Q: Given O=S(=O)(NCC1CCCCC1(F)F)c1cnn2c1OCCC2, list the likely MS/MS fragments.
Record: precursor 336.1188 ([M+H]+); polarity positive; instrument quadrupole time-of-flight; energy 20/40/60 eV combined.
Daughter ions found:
336.1191 999
316.1115 21
216.0437 60
187.0177 229
158.9863 47
139.0505 35
125.0708 165
124.0631 165
123.0554 24
113.0760 30
111.9864 43
97.0395 85
96.0316 44
95.0239 73
93.0696 41
77.0384 22
CCS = 172.4
